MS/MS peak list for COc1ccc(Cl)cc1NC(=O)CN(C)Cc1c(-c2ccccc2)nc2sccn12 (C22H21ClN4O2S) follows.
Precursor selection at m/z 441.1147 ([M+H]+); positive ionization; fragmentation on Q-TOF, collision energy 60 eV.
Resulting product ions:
115.0549 (6) 128.0508 (10) 154.0061 (16)[C7H5ClNO+] 155.0141 (42) 170.0375 (75) 174.0380 (5) 186.0379 (100) 201.0489 (80)[C11H9N2S+] 213.0488 (100)[C12H9N2S+].
